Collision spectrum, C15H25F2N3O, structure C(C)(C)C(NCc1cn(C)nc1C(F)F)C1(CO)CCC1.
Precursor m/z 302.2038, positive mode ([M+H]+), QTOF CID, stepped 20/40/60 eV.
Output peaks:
145.058(100) C6H7F2N2+ / 302.205(32) C15H26F2N3O+ / 81.070(11) C6H9+ / 162.084(10) C6H10F2N3+ / 95.061(5) C5H7N2+ / 123.117(5) C9H15+ / 79.054(4) C6H7+ / 122.072(3) C6H8N3+
CCS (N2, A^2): 166.6
